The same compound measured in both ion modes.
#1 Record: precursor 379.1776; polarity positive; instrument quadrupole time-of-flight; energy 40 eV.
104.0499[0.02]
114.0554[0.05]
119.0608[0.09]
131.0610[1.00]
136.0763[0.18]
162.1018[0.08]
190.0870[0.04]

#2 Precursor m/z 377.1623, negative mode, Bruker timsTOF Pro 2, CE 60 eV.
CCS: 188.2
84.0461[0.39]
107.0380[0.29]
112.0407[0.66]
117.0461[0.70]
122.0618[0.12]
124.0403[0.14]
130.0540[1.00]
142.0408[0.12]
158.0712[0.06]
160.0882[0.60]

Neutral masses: 378.1703 from 379.1776 as [M+H]+, 378.1696 from 377.1623 as [M-H]-.
1. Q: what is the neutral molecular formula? C21H22N4O3
2. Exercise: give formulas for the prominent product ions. from the [M+H]+ precursor, 162.1018 C9H12N3+, 136.0763 C8H10NO+, 131.0610 C8H7N2+, 119.0608 C7H7N2+, 114.0554 C5H8NO2+
3. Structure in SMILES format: C1(C(=O)N(C)Cc2nc3ccccc3[nH]2)CC(=O)N(c2cccc(OC)c2)C1
4. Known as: N-[(1H-1,3-benzodiazol-2-yl)methyl]-1-(3-methoxyphenyl)-N-methyl-5-oxopyrrolidine-3-carboxamide
